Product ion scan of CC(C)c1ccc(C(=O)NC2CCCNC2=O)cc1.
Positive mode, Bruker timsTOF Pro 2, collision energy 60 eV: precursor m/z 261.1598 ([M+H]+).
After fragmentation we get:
91.0554 (999, C7H7+), 104.0630 (202, C8H8+), 147.0824 (135, C10H11O+), 77.0399 (130, C6H5+), 103.0554 (129, C8H7+), 117.0710 (100, C9H9+), 119.0864 (80, C9H11+), 115.0554 (77, C9H7+), 78.0477 (67, C6H6+), 79.0553 (51, C6H7+), 132.0581 (34, C9H8O+), 93.0708 (26), 131.0732 (21, C9H9N+)
